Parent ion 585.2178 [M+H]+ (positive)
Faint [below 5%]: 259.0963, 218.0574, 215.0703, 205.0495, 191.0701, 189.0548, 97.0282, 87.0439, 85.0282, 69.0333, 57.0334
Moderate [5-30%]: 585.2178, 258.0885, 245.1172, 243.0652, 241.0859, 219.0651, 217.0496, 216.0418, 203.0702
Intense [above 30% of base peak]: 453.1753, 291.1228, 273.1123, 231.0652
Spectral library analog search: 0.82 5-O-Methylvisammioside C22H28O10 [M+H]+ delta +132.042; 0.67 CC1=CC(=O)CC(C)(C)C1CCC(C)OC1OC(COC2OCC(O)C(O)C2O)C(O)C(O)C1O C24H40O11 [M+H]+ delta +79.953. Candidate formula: C27H36O14. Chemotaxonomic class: Organoheterocyclic compounds > Benzopyrans. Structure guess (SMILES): C(O)C1(O)COC(OCC2OC(OC(C)(C)C3Cc4c(cc5oc(C)cc(=O)c5c4OC)O3)C(O)C(O)C2O)C1O. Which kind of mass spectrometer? Orbitrap ID-X. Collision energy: NCE 20/30/60 merged.
